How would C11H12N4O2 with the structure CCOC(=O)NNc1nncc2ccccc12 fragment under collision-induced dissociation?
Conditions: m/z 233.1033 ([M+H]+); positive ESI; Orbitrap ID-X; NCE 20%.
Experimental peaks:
strong: m/z 161.0824 [C8H9N4+] 187.0619 [C9H7N4O+] 205.0725 [C9H9N4O2+] 233.1039 [C11H13N4O2+]
medium: m/z 159.0669 [C8H7N4+]
weak: m/z 89.0388 132.0685 189.1141 [C10H13N4+]
